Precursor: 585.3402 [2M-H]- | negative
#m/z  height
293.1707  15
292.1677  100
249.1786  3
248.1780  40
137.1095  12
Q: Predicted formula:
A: C15H23N3O3
Q: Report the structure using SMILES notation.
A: CCCn1nc(C)c(C(=O)N2CCCC(C(=O)O)C2)c1C
Q: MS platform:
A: Bruker timsTOF Pro 2
Q: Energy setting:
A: stepped 20/40/60 eV
Q: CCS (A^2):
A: 235.9
